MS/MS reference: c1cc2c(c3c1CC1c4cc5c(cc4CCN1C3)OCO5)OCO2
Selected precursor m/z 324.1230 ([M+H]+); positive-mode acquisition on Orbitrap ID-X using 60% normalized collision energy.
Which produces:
mz,intensity,formula
176.0706,999,C10H10NO2+
149.0595,241,C9H9O2+
91.0539,203,C7H7+
119.0489,159,C8H7O+
174.0552,41,C10H8NO2+
135.0439,21,C8H7O2+
